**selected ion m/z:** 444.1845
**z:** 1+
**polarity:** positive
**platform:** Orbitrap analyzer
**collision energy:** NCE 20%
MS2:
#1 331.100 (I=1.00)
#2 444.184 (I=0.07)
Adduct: [M+H]+
Neutral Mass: 443.1776
Formula: C24H27ClFN3O2
Smiles: C(=O)(CN1CCc2ccccc2C1C(=O)N1CCCCC1)NCc1ccc(F)cc1Cl
Name: N-[(2-CHLORO-4-FLUOROPHENYL)METHYL]-2-[1-(PIPERIDINE-1-CARBONYL)-1,2,3,4-TETRAHYDROISOQUINOLIN-2-YL]ACETAMIDE
